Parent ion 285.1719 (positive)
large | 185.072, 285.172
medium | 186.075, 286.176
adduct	[M+H]+
formula	C16H20N4O
fragments	185.072 C11H9N2O+
smiles	Cc1ccccc1-n1cc(C(=O)N(C)C2CCNC2)cn1
instrument	Bruker timsTOF Pro 2
collision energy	20 eV
ccs	176.6
